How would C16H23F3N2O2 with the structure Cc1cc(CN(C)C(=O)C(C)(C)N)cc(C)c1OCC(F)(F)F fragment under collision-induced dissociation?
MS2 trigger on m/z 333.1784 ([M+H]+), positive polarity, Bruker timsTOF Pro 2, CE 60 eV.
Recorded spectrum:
{91.055, 100.0%} <C7H7+>
{105.070, 19.4%} <C8H9+>
{106.078, 61.2%} <C8H10+>
{115.054, 5.4%} <C9H7+>
{119.049, 4.7%} <C8H7O+>
{133.065, 7.9%} <C9H9O+>
{134.073, 55.8%} <C9H10O+>
{217.084, 28.0%} <C11H12F3O+>
